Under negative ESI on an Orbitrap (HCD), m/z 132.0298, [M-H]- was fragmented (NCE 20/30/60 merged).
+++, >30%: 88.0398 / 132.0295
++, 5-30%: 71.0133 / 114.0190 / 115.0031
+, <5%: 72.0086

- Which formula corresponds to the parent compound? C4H7NO4
- Annotation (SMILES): NC(CC(=O)O)C(=O)O
- Common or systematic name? L-aspartic acid
- In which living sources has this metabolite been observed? Caenorhabditis elegans, Homo sapiens, Escherichia coli, among others
